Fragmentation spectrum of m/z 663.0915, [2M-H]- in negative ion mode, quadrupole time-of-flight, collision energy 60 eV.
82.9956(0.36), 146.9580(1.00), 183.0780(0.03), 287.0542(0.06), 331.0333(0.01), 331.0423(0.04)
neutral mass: 332.0501
formula: C12H16N2O5S2
fragments: 146.9580 C4H3O2S2-; 82.9956 C4H3S-
groups: carboxylic acid; amide; sulfonamide; piperidine; thiophene
smiles: O=C(O)C1CCN(C(=O)CNS(=O)(=O)c2cccs2)CC1
